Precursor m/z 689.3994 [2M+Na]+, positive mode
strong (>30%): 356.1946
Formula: C18H27N3O3
Fragments: 356.1946 C18H27N3NaO3+
Instrument: Bruker timsTOF Pro 2
Collision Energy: 40 eV
Ccs: 289.6
